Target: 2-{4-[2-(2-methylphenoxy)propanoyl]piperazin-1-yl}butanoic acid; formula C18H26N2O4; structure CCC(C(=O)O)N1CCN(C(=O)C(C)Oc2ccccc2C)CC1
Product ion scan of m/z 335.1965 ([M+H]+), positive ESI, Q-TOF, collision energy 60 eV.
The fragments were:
ion 127.124: 27.4 C7H15N2+
ion 98.096: 7.0 C6H12N+
ion 97.076: 9.1 C5H9N2+
ion 91.055: 100.0 C7H7+
ion 84.081: 14.3 C5H10N+
ion 84.068: 11.4 C4H8N2+
ion 83.061: 7.2 C4H7N2+
Ion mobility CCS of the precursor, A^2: 177.2
